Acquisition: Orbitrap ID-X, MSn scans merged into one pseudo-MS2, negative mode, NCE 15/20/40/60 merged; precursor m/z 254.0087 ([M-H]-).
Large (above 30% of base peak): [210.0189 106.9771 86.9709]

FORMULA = C11H7F2NO2S
FRAGMENTS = 210.0189 C10H6F2NS-
SMILES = O=C(O)c1sc(-c2ccccc2)nc1C(F)F
